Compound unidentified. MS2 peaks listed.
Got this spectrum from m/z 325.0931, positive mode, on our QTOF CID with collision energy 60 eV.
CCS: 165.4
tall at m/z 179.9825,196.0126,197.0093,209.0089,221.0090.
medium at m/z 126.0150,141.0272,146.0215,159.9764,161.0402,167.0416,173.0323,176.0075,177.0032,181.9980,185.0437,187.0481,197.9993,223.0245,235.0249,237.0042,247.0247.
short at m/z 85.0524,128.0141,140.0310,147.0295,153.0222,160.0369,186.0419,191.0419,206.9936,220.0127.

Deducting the [M+H]+ adduct from the precursor gives 325.0931 - 1.0073 = 324.0858 Da.
Elemental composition C13H16ClF3N2O2 (+1.8 ppm, RDBE 5), picked from 74 formulas within 10 ppm.
Subformula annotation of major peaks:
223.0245 C8H7ClF3N2+, loss of C5H10O2
221.0090 C8H5ClF3N2+, loss of C5H12O2
209.0089 C7H5ClF3N2+, loss of C6H12O2
197.0093 C6H5ClF3N2+, loss of C7H12O2
187.0481 C8H6F3N2+, loss of C5H11ClO2
181.9980 C6H4ClF3N+, loss of C7H13NO2
179.9825 C6H2ClF3N+, loss of C7H15NO2
159.9764 C6HClF2N+, loss of C7H16FNO2
146.0215 C6H3F3N+, loss of C7H14ClNO2
The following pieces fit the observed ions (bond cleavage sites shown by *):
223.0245 *CCN(*)c1ncc(C(F)(F)F)cc1Cl
221.0090 *CCN(*)c1ncc(C(F)(F)F)cc1Cl
209.0089 *CN(*)c1ncc(C(F)(F)F)cc1Cl
197.0093 *N(*)c1ncc(C(F)(F)F)cc1Cl
All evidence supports C13H16ClF3N2O2 with the connectivity CC(O)CC1COCCN1c1ncc(C(F)(F)F)cc1Cl.
